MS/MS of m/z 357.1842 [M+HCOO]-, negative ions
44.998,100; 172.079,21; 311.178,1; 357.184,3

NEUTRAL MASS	312.1871
FORMULA	C16H28N2O2S
PRECURSOR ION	C17H29N2O4S-
SMILES	C1CCCC1NC(=O)CCSCCC(=O)NC1CCCC1
INSTRUMENT	Orbitrap ID-X
COLLISION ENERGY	NCE 20
